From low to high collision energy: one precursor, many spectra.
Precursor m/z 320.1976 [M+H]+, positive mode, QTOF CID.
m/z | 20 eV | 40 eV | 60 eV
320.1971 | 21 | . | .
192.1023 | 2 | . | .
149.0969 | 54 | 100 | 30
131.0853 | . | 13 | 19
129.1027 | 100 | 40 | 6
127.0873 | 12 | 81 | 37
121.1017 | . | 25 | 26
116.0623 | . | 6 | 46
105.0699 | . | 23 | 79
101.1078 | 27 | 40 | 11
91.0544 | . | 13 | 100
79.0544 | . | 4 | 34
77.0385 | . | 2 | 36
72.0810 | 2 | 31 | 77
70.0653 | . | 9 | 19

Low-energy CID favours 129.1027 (C6H13N2O+), whereas high-energy CID favours 91.0544 (C7H7+).
{"formula": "C17H25N3O3", "smiles": "Cc1cc(CCNC(=O)N2CC(=O)N(C)C(C)C2)cc(C)c1O"}
